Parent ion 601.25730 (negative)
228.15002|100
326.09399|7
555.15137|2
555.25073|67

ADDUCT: [M+HCOO]-
NEUTRAL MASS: 556.2598
FORMULA: C31H33FN6O3
FRAGMENTS: 555.25073 C31H32FN6O3-, 228.15002 C14H18N3-
NEUTRAL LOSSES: CH2O2 (formic acid from the adduct) to 555.25073
NAME: Pexmetinib
SMILES: Cc1ccc(-n2nc(C(C)(C)C)cc2NC(=O)NCc2cc(F)ccc2Oc2ccc3c(cnn3CCO)c2)cc1
INSTRUMENT: Orbitrap ID-X
COLLISION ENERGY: 20% (normalized)
